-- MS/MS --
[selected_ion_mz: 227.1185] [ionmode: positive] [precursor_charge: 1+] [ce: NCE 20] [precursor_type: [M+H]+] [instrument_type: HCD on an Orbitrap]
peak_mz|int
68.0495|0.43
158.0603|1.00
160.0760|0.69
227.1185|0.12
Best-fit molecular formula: C14H14N2O. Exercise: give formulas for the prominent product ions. 160.0760 C10H10NO+; 158.0603 C10H8NO+; 68.0495 C4H6N+. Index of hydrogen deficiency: 9. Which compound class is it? 8-hydroxyquinolines. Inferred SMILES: C#CCN(C)Cc1ccc(O)c2ncccc12.
